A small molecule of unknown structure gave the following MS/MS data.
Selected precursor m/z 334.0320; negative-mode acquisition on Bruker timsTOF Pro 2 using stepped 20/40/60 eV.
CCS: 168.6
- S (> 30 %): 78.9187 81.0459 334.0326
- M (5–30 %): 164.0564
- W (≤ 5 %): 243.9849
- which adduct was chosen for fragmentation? [M-H]-
- Mass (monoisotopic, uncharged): 335.0382
- Ion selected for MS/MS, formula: C13H13BrN5O-
- Which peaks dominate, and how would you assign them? 164.0564 C6H6N5O-; 78.9187 Br-
- Annotate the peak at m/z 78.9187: Br-
- Fragment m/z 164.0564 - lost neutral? C7H7Br
- Structurally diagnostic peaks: 78.9187 = bromide
- Which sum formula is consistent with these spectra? C13H14BrN5O
- Double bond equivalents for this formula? 9
- What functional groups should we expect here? amide, benzene ring, aryl bromide
- Enter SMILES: Cc1ccc(C(=O)NCc2nnnn2C2CC2)c(Br)c1
